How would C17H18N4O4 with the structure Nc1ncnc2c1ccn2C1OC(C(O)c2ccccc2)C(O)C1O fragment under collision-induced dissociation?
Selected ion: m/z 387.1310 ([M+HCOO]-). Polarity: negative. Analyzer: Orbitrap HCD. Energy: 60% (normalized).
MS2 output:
| m/z | rel. int. | ion |
|---|---|---|
| 44.9978 | 478 |  |
| 59.0134 | 20 | C2H3O2- |
| 91.0298 | 61 |  |
| 106.0408 | 37 |  |
| 133.0516 | 999 | C6H5N4- |
